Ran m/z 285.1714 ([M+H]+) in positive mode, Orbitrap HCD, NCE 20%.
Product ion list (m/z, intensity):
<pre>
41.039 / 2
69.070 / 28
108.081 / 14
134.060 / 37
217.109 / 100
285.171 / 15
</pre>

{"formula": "C16H20N4O", "smiles": "CC(C1CC1)n1cc(NC(=O)c2cc[nH]c2C2CC2)cn1"}
